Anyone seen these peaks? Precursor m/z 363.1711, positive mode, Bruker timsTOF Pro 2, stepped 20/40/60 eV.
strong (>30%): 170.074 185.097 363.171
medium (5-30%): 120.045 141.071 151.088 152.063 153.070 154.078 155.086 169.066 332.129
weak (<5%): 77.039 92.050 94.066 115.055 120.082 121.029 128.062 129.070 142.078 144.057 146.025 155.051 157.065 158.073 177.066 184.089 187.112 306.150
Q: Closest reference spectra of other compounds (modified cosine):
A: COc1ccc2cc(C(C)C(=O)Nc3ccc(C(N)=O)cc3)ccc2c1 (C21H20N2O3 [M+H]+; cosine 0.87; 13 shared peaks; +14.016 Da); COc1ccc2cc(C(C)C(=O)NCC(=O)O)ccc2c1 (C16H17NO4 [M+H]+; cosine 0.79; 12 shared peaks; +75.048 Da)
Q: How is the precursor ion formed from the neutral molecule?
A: [M+H]+
Q: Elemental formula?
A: C22H22N2O3
Q: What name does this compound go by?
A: 4-[2-(6-methoxynaphthalen-2-yl)propanamido]-N-methylbenzamide
Q: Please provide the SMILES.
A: CNC(=O)c1ccc(NC(=O)C(C)c2ccc3cc(OC)ccc3c2)cc1
